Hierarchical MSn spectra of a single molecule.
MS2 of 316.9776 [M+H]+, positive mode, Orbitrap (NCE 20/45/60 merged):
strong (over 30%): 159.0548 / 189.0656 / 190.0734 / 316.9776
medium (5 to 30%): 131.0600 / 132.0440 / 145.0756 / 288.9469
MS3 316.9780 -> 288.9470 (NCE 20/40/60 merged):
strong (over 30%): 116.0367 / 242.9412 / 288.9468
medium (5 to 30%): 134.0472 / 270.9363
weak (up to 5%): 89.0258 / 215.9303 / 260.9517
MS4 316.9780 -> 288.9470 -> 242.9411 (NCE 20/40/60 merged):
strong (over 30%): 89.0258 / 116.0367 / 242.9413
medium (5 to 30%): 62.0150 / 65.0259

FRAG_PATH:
C10H10IN2O2+ -(C2H4)-> C8H6IN2O2+ -(CH2O2)-> C7H4IN2+
Q: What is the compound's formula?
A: C10H9IN2O2
Q: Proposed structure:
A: COC(=O)c1ccc2c(I)n(C)nc2c1
Q: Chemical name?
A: Methyl 3-iodo-2-methyl-2H-indazole-6-carboxylate
